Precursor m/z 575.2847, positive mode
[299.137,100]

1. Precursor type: [2M+Na]+
2. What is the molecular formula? C15H20N2O3
3. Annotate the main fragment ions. 299.137 C15H20N2NaO3+
4. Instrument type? Bruker timsTOF Pro 2
5. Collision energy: 20/40/60 eV combined
6. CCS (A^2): 234.2
